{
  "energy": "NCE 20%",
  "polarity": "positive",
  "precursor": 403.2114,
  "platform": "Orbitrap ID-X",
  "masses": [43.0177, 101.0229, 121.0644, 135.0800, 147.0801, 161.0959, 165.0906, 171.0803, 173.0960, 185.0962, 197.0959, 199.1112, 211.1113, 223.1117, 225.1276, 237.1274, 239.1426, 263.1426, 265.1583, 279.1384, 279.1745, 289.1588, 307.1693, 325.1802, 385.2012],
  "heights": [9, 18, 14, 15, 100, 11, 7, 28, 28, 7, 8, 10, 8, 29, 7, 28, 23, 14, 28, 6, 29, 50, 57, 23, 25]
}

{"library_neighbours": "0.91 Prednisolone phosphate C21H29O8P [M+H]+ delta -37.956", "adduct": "[M+H]+", "candidate_formulas": "C23H30O6 (-0.3 ppm), C15H34N2O8S (+1.3 ppm), C17H31N4O5P (+2.3 ppm), C15H33F2N4O2PS (+2.8 ppm), C18H31ClF4N2O (-4.9 ppm); 45 CHNOPSFCl formulas within 5 ppm", "formula": "C23H30O6", "fragments": "307.1693 C21H23O2+, 289.1588 C21H21O+, 279.1745 C20H23O+, 223.1117 C16H15O+, 147.0801 C10H11O+", "np_class": "Terpenoids > Steroids > Pregnane steroids", "name": "prednisolone acetate", "smiles": "CC(=O)OCC(=O)C1(O)CCC2C3CCC4=CC(=O)C=CC4(C)C3C(O)CC21C", "reported_from": "Rehmannia glutinosa"}
